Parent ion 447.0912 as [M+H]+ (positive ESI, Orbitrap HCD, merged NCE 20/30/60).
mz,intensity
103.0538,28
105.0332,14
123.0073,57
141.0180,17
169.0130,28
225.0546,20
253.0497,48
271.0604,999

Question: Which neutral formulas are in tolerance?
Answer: C21H18O11 (-2.2 ppm), C12H26ClF2N2O7PS (-3.5 ppm), C25H16ClF5 (-4.8 ppm); 185 CHNOPSFCl formulas within 5 ppm
Question: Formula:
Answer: C21H18O11
Question: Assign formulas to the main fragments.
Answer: 271.0604 C15H11O5+; 253.0497 C15H9O4+; 123.0073 C6H3O3+
Question: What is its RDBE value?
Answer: 13
Question: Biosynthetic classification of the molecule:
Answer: Shikimates and Phenylpropanoids > Flavonoids
Question: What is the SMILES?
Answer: O=C(O)C1OC(Oc2cc3oc(-c4ccccc4)cc(=O)c3c(O)c2O)C(O)C(O)C1O
Question: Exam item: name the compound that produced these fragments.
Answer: Baicalin
Question: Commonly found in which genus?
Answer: Scutellaria
